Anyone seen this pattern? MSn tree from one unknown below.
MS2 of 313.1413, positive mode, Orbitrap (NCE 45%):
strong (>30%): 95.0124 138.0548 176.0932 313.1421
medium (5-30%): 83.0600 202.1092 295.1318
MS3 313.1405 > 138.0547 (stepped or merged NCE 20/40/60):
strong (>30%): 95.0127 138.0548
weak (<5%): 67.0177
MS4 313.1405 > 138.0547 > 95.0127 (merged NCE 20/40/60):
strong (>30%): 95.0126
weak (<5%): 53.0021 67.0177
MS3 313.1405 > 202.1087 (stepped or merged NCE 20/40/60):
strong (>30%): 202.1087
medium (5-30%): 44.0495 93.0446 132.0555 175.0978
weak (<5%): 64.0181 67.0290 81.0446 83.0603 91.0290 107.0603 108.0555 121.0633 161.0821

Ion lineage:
C15H17N6O2+ -(C8H9N5)-> C7H8NO2+ -(C2H5N)-> C5H3O2+
C15H17N6O2+ -(C5H5NO2)-> C10H12N5+
adduct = [M+H]+
formula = C15H16N6O2
smiles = C(=O)(NCCNc1cc(-n2ccnc2C)ncn1)c1ccco1
